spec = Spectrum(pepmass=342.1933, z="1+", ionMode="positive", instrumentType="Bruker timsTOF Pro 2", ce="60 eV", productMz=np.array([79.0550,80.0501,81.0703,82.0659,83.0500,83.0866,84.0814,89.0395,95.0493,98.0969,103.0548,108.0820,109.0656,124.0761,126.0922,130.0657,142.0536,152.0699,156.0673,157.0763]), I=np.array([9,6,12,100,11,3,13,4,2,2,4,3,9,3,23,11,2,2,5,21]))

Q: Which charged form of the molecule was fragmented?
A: [M+H]+
Q: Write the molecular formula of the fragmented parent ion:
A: C18H24N5O2+
Q: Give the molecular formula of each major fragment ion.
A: 157.0763 C10H9N2+; 126.0922 C7H12NO+; 109.0656 C7H9O+; 84.0814 C5H10N+; 83.0500 C5H7O+; 82.0659 C5H8N+; 81.0703 C6H9+; 79.0550 C6H7+
Q: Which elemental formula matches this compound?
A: C18H23N5O2
Q: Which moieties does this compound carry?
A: amide, urea, benzene ring, piperidine, pyrazole
Q: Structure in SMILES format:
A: NC(=O)CC1CCN(C(=O)NCc2cccc(-n3cccn3)c2)CC1
